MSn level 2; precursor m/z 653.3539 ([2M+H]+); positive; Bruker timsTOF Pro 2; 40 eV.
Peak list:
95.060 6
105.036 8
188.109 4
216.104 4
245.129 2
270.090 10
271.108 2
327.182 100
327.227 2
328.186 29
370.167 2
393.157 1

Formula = C18H22N4O2
Smiles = Cn1nccc1CNC(=O)C1CCN(C(=O)c2ccccc2)CC1
Name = 1-benzoyl-N-[(1-methyl-1H-pyrazol-5-yl)methyl]piperidine-4-carboxamide
